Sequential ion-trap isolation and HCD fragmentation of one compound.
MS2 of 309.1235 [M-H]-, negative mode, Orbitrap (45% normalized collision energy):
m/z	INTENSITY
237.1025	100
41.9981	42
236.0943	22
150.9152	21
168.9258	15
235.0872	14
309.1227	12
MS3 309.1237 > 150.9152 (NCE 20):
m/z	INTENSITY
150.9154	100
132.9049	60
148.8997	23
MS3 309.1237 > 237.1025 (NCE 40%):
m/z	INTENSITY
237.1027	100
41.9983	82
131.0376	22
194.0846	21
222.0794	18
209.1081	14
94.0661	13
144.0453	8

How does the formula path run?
C18H17N2O3- -(C3H4O2)-> C15H13N2O-
1. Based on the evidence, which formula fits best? C18H18N2O3
2. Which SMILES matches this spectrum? CCOC(=O)c1c(C)[nH]c(C=C2C(=O)Nc3ccccc32)c1C
3. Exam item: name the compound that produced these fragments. VEGF Receptor 2 Kinase Inhibitor I
